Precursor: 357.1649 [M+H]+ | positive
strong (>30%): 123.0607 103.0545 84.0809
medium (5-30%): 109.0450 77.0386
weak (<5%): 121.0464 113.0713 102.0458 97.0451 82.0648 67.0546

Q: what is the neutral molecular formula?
C17H25FN2O3S
Which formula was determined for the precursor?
C17H26FN2O3S+
Any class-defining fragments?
109.0450 = fluorobenzyl, 84.0809 = tetrahydropyridinium (piperidine type), 77.0386 = phenyl
Please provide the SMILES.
CC(CC(=O)N1CCC(N(C)S(C)(=O)=O)CC1)c1ccc(F)cc1
Instrument:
Bruker timsTOF Pro 2
CE:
60 eV
Collision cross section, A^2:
180.9
